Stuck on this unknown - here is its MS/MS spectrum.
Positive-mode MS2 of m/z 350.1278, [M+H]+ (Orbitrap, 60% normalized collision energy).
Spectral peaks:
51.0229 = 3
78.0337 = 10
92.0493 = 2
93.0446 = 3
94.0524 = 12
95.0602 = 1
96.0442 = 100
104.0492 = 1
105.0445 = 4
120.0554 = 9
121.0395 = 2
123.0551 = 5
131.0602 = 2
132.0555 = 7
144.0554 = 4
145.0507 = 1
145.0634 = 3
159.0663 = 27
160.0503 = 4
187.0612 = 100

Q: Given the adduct [M+H]+, what is the neutral mass? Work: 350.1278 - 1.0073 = 349.1205 Da.
Elemental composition C15H19N5O3S (-1.0 ppm, RDBE 9), picked from 38 formulas within 5 ppm.
Major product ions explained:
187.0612 C9H7N4O+, loss of C6H13NO2S
160.0503 C8H6N3O+, loss of C7H14N2O2S
159.0663 C8H7N4+, loss of C7H13NO3S
145.0634 C8H7N3+, loss of C7H13N2O3S
144.0554 C8H6N3+, loss of C7H14N2O3S
96.0442 C5H6NO+, loss of C10H14N4O2S
78.0337 C5H4N+, loss of C10H16N4O3S
Fragment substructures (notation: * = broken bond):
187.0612 *C(=O)c1cnn(-c2ccccn2)c1N
159.0663 *c1cnn(-c2ccccn2)c1N
145.0634 *c1cnn(-c2ccccn2)c1*
144.0554 *c1cnn(-c2ccccn2)c1*
Pretty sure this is O=S1(=O)CCC(N(CC)C(=O)c2cnn(-c3ccccn3)c2N)C1 - formula checks out as C15H19N5O3S.
